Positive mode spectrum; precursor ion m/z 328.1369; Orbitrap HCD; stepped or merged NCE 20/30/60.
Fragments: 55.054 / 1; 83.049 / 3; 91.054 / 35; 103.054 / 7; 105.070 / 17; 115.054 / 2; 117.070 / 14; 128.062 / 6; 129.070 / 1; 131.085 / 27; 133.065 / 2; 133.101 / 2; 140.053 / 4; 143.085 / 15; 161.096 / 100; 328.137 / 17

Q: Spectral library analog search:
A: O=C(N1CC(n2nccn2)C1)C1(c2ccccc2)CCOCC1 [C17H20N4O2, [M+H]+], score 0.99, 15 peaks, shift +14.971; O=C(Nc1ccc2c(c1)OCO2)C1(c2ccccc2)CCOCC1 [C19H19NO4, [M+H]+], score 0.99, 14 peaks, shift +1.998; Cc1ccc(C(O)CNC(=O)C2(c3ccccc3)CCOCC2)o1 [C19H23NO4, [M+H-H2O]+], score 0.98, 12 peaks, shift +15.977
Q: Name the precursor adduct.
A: [M+H-H2O]+
Q: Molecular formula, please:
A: C19H23NO3S
Q: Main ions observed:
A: 161.096 C11H13O+; 143.085 C11H11+; 131.085 C10H11+; 105.070 C8H9+; 91.054 C7H7+
Q: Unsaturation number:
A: 9
Q: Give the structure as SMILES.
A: CC(O)(CNC(=O)C1(c2ccccc2)CCOCC1)c1cccs1
